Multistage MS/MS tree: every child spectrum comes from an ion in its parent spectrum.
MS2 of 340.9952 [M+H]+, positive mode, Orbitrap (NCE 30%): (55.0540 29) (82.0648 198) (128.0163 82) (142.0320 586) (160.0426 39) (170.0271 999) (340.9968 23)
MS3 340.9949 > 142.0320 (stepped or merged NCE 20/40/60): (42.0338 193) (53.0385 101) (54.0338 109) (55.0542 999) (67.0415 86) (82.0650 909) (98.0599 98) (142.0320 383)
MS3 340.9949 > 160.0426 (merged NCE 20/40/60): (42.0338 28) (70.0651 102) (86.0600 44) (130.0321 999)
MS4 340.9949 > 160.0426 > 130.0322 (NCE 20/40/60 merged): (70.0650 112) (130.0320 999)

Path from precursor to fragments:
C13H14BrN2O2S+ -(C7H6BrNO)-> C6H8NOS+
Q: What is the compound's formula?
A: C13H13BrN2O2S
Q: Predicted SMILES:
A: Cc1nc(SCC(=O)Nc2ccccc2Br)oc1C
